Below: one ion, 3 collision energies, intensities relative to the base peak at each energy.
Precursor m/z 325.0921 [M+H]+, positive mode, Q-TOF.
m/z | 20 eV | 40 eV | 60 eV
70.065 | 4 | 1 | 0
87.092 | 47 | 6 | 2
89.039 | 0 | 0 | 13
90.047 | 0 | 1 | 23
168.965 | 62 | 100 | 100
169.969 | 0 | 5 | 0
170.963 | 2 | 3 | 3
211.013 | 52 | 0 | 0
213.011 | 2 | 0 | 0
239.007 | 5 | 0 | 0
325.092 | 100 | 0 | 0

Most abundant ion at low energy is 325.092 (C15H22BrN2O+); at high energy it is 168.965 (C7H6Br+).
fragments	211.013 C10H12Br+, 168.965 C7H6Br+, 90.047 C7H6+, 89.039 C7H5+, 87.092 C4H11N2+
formula	C15H21BrN2O
smiles	Brc1ccccc1CC(CC)C(=O)N1CCC(N)C1
